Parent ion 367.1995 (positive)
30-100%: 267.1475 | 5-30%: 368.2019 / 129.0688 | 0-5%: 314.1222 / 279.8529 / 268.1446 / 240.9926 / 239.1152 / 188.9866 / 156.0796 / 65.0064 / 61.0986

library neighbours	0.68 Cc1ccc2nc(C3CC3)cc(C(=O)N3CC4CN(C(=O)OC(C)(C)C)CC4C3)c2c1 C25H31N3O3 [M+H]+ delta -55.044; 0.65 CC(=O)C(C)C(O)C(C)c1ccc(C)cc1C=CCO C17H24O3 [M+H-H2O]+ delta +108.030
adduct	[M+Na]+
formula	C20H28N2O3
fragments	267.1475 C15H20N2NaO+
smiles	CC(C)(C)OC(=O)NC1(CC(=O)NC2CCc3ccccc32)CCC1
instrument	Bruker timsTOF Pro 2
collision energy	40 eV
ccs	260.2
